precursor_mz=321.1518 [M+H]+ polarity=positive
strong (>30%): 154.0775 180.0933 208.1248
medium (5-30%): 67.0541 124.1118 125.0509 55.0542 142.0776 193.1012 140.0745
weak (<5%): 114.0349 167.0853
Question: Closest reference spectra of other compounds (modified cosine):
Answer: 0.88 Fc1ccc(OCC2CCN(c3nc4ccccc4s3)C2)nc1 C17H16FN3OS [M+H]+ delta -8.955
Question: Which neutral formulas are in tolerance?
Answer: C8H22F2N6O3S (+1.0 ppm), C16H18F2N4O (-1.1 ppm), C12H25N4O2PS (+2.9 ppm); 20 CHNOPSFCl formulas within 5 ppm
Question: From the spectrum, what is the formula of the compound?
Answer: C16H18F2N4O
Question: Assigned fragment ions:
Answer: 208.1248 C11H15FN3+; 180.0933 C9H11FN3+; 154.0775 C7H9FN3+; 125.0509 C6H6FN2+; 67.0541 C5H7+
Question: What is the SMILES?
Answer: C(C)c1ncnc(N2CCC(COc3ccc(F)cn3)C2)c1F
Question: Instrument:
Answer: Orbitrap ID-X
Question: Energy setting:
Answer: 60% (normalized)
